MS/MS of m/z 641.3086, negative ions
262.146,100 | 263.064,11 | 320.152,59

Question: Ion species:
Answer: [2M-H]-
Question: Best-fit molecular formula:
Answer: C17H23NO5
Question: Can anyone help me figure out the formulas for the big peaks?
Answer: 320.152 C17H22NO5-, 262.146 C15H20NO3-
Question: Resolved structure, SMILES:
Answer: Cc1cc(C(=O)N2CCOCCC2C)cc(C)c1OCC(=O)O
Question: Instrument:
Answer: Bruker timsTOF Pro 2
Question: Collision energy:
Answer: stepped 20/40/60 eV
Question: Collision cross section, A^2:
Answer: 246.5
